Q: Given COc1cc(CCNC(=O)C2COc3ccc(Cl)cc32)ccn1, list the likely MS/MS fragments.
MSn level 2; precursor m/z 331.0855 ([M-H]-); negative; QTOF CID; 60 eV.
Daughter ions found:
107.0378:100 107.0467:22 108.0451:8[C6H6NO-] 117.0327:28[C8H5O-] 153.0119:82[C8H6ClO-]
Ion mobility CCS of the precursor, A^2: 180.4
